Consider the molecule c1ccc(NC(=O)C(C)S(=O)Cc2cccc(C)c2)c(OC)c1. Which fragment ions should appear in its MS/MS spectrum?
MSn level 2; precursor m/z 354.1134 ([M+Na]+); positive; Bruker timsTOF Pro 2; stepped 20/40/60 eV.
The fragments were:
{"peaks": [[145.0497, 4, "C7H8NNaO+"], [158.0701, 12], [170.0580, 12, "C9H9NNaO+"], [177.0349, 5, "C8H10NaOS+"], [200.0685, 34, "C10H11NNaO2+"], [201.0763, 100, "C10H12NNaO2+"], [249.0432, 97, "C10H12NNaO3S+"], [251.0396, 7], [354.1133, 43, "C18H21NNaO3S+"]]}
